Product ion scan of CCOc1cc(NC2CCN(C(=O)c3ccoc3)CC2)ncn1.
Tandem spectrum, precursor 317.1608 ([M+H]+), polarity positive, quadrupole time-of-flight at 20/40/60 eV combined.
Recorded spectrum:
MINOR, below 5%: 112.051 [C4H6N3O+] 124.042. INTERMEDIATE, 5-30%: 178.087 [C10H12NO2+] 289.131 [C14H17N4O3+]. DOMINANT, above 30% of base peak: 95.013 [C5H3O2+] 317.162 [C16H21N4O3+].
